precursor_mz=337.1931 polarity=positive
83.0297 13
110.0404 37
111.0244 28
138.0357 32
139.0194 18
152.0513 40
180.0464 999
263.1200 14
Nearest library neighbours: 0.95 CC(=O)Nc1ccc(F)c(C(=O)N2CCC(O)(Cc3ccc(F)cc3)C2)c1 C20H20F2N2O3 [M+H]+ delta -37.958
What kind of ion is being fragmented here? [M+H]+
Which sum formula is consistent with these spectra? C18H25FN2O3
Fragmentation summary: 180.0464 C9H7FNO2+, 152.0513 C8H7FNO+, 138.0357 C7H5FNO+, 110.0404 C6H5FN+
Name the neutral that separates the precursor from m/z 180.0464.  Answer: C9H19NO
Tentative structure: CC(=O)Nc1ccc(F)c(C(=O)N2CCC(OCC(C)C)CC2)c1
Instrument: Bruker timsTOF Pro 2
CE: 40 eV
CCS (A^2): 185.4
